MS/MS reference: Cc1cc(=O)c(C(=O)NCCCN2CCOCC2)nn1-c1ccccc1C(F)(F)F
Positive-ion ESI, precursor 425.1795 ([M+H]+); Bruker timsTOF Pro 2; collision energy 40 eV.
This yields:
425.180 / 57
338.112 / 999
310.081 / 420
283.070 / 71
281.054 / 735
280.070 / 135
253.059 / 239
128.108 / 77
Ion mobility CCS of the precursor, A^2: 191.2
